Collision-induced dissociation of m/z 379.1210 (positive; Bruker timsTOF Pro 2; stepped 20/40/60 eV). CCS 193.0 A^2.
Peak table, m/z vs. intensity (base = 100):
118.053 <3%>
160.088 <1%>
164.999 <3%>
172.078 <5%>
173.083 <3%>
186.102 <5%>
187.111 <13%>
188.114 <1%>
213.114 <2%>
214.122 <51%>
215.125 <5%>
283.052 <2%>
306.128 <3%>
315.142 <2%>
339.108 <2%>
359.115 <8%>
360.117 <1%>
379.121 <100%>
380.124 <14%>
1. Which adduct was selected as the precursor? [M+H]+
2. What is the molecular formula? C18H17F3N4S
3. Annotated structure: C1CCc2nnc(-c3ccc(NCc4csc(C(F)(F)F)c4)cc3)n2C1
4. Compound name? 4-{5H,6H,7H,8H-[1,2,4]triazolo[4,3-a]pyridin-3-yl}-N-{[5-(trifluoromethyl)thiophen-3-yl]methyl}aniline
